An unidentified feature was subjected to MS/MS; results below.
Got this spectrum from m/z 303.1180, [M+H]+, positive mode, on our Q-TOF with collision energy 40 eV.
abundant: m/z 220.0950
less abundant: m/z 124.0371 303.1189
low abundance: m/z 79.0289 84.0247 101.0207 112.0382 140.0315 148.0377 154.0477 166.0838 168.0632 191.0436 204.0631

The [M+H]+ assignment implies a neutral mass of 303.1180 - 1.0073 = 302.1107 Da.
The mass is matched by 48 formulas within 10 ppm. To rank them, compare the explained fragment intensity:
C11H13F3N6O +1.4 ppm, 100%
C8H14F4N6O2 -2.4 ppm, 99%
C13H14N6O3 -6.7 ppm, 99%
Top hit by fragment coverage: C11H13F3N6O [+1.4 ppm, RDBE 7]
Proposed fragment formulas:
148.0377 C6H5F3N+, loss of C5H9N5O
124.0371 C4H5F3N+, loss of C7H9N5O
Assigned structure CC1(C)CN(c2ccc3nnnn3n2)CC(C(F)(F)F)O1; molecular formula C11H13F3N6O.
